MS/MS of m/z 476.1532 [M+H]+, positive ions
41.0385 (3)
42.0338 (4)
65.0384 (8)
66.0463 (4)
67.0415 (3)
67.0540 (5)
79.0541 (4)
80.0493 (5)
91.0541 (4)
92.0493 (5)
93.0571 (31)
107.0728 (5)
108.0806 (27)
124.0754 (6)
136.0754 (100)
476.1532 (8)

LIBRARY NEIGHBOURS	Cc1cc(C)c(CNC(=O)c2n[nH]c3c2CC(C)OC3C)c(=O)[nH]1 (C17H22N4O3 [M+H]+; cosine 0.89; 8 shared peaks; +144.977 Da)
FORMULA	C23H30BrN3O3
FRAGMENTS	136.0754 C8H10NO+; 108.0806 C7H10N+; 93.0571 C6H7N+
SMILES	CCN(c1cc(Br)cc(C(=O)NCc2c(C)cc(C)[nH]c2=O)c1C)C1CCOCC1
INSTRUMENT	Orbitrap ID-X, MSn scans merged into one pseudo-MS2
COLLISION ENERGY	merged NCE 20/30/40/60
